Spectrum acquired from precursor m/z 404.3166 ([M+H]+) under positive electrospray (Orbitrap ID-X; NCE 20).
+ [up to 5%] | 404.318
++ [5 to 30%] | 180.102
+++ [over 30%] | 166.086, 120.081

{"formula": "C25H41NO3", "class": "Organic acids and derivatives > Carboxylic acids and derivatives > Amino acids, peptides, and analogues", "smiles": "CC(C)CCCCCCCCCCCCC(=O)NC(Cc1ccccc1)C(=O)O"}
